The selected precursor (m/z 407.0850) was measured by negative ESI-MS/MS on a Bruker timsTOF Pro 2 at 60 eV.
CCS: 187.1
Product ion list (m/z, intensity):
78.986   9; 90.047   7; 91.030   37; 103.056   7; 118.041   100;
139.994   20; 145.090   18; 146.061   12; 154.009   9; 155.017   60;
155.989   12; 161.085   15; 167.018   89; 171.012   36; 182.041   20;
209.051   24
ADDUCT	[M-H]-
FORMULA	C17H20N4O4S2
FRAGMENTS	209.051 C8H9N4OS-, 155.017 C7H7O2S-, 118.041 C6H4N3-, 78.986 CH3O2S-
SMILES	n1nc2ccccn2c1C(CCC)NS(=O)(=O)c1ccc(S(C)(=O)=O)cc1
NAME	4-methanesulfonyl-N-(1-{[1,2,4]triazolo[4,3-a]pyridin-3-yl}butyl)benzene-1-sulfonamide
